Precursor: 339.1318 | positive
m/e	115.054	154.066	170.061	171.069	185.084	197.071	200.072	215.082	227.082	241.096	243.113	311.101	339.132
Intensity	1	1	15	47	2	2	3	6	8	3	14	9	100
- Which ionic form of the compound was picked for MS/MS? [M+H]+
- Monoisotopic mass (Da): 338.1242
- Formula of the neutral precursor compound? C17H17F3N2O2
- Structural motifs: amide; benzene ring; pyridine; trifluoromethyl
- Assigned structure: FC(F)(F)CCN(CC)C(=O)c1cccc(Oc2ccncc2)c1
- Instrument: Bruker timsTOF Pro 2
- Collision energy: 20/40/60 eV combined
- Collision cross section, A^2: 180.1
